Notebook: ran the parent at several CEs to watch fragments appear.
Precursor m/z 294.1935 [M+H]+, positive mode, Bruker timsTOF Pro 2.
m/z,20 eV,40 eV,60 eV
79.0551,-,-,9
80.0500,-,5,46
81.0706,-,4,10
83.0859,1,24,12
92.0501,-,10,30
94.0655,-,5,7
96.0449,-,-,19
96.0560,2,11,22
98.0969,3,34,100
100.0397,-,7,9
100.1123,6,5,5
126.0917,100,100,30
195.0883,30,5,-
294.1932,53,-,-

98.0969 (C6H12N+) becomes the base peak at high energy, while 126.0917 (C7H12NO+) holds that role at low energy.
Fragments	195.0883 C8H11N4O2+; 126.0917 C7H12NO+; 98.0969 C6H12N+; 96.0560 C4H6N3+; 96.0449 C5H6NO+; 92.0501 C6H6N+; 83.0859 C6H11+; 81.0706 C6H9+
Formula	C14H23N5O2
Smiles	COC1CN(C(=O)N2CCCCC2C)CC1c1c[nH]nn1
